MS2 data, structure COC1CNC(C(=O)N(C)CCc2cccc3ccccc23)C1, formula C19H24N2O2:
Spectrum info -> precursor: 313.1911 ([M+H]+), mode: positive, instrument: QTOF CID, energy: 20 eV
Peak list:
- dominant [above 30% of base peak]: 100.076 [C5H10NO+]; 186.128 [C13H16N+]; 313.192 [C19H25N2O2+]
- intermediate [5-30%]: 68.050 [C4H6N+]; 155.086 [C12H11+]
Collision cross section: 167.9
